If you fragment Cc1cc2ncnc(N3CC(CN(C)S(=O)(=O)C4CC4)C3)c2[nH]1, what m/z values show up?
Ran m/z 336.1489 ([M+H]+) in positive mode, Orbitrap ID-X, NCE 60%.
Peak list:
strong (>30%): 161.0819 187.0975
medium (5-30%): 173.0820 160.0866 134.0711 188.1060 172.0863
weak (<5%): 135.0913
